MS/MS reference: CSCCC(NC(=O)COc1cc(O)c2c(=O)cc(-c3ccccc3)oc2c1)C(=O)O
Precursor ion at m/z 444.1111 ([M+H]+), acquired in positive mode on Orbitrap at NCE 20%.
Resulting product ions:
mz,intensity,formula
444.1109,999,C22H22NO7S+
350.1023,376,C20H16NO5+
295.0602,216,C17H11O5+
190.0531,204,C7H12NO3S+
255.0649,149,C15H11O4+
396.1082,79,C21H18NO7+
267.0649,43,C16H11O4+
313.0704,33,
283.0017,26,
144.0804,23,
239.9865,22,
